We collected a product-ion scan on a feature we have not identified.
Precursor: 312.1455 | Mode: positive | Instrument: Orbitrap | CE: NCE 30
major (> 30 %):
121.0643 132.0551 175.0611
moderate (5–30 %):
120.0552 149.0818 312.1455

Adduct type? [M+H]+. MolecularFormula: C16H17N5O2. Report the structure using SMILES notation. N(Cc1ccc(OC)cc1)C(=O)NCc1nnc2ccccn12. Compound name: 1-(4-methoxybenzyl)-3-([1,2,4]triazolo[4,3-a]pyridin-3-ylmethyl)urea.
